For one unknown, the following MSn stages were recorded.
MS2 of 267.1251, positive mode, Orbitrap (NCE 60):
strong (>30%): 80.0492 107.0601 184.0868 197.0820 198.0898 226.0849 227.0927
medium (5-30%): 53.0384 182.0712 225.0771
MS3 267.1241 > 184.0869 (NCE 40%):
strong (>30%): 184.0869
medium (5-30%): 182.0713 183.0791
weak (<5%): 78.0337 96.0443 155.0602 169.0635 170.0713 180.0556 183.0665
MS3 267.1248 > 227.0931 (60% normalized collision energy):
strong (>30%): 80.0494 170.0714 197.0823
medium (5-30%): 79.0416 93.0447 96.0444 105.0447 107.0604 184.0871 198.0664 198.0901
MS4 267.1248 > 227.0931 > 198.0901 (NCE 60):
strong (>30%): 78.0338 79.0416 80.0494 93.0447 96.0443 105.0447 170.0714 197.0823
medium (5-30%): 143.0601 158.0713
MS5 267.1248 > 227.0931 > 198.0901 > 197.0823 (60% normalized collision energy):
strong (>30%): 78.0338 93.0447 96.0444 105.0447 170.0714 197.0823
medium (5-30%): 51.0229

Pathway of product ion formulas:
C15H15N4O+ -(C4H5NO)-> C11H10N3+
C15H15N4O+ -(C3H4)-> C12H11N4O+ -(CHO)-> C11H10N4+ -(H)-> C11H9N4+
Which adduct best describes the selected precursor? [M+H]+. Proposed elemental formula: C15H14N4O. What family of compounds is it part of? Amines. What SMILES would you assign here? Cc1ccnc2c1NC(=O)c1cccnc1N2C1CC1. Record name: 2-cyclopropyl-7-methyl-2,4,9,15-tetrazatricyclo[9.4.0.03,8]pentadeca-1(15),3(8),4,6,9,11,13-heptaen-10-ol.
